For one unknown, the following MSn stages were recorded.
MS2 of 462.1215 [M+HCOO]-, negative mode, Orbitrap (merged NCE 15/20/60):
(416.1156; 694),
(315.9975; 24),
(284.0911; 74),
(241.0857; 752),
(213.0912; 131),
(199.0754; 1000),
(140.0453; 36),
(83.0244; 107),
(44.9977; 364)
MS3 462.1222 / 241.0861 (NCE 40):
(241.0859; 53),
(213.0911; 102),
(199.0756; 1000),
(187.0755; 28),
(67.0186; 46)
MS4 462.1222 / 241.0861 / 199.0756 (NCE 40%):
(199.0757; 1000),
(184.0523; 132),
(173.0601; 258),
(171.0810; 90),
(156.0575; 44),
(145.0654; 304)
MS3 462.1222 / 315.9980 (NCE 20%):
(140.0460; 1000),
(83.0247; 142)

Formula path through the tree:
C22H24NO8S-, minus C7H11NO5S gives C15H13O3-, minus C2H2O gives C13H11O2-
{"formula": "C21H23NO6S", "smiles": "Cc1coc2c1c(C)cc1oc(=O)c(CC(=O)NC3(C)CCS(=O)(=O)C3)c(C)c12"}
